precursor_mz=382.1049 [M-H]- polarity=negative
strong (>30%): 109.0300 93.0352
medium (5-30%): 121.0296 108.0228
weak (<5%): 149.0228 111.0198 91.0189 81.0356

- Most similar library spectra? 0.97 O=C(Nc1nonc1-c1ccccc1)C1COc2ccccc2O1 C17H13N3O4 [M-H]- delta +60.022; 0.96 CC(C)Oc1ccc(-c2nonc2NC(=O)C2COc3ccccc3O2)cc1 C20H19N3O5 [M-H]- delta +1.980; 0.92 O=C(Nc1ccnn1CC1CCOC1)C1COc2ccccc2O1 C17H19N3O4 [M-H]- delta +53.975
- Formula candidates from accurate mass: C19H17N3O6 (+1.2 ppm), C15H23ClFNO7 (-6.6 ppm), C15H18F5N3OS (+8.1 ppm); 134 CHNOPSFCl formulas within 10 ppm
- Formula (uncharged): C19H17N3O6
- For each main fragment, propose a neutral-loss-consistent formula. 121.0296 C7H5O2-; 109.0300 C6H5O2-; 93.0352 C6H5O-; 81.0356 C5H5O-
- SMILES: COc1ccc(-c2nonc2NC(=O)C2COc3ccccc3O2)cc1OC
- Which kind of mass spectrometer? Bruker timsTOF Pro 2
- CE: 60 eV
- CCS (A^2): 188.5
